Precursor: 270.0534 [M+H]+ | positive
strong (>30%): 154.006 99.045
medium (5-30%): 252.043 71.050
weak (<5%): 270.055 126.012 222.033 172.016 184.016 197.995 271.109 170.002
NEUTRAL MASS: 269.0455
CANDIDATE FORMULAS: C12H12ClNO4 (+2.4 ppm), C8H5F2N7O2 (-4.3 ppm), C10H8F5NO2 (-5.2 ppm), C9H9FN5O2P (-6.2 ppm), C12H13Cl2N3 (-9.4 ppm); 35 CHNOPSFCl formulas within 10 ppm
FORMULA: C12H12ClNO4
FRAGMENTS: 252.043 C12H11ClNO3+; 154.006 C7H5ClNO+; 99.045 C5H7O2+
NEUTRAL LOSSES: H2O (water) to 252.043
SMILES: O=C(O)c1cc(NC(=O)C2CCOC2)ccc1Cl
NAME: 2-chloro-5-(oxolane-3-amido)benzoic acid
INSTRUMENT: Bruker timsTOF Pro 2
COLLISION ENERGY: 20 eV
CCS: 163.1
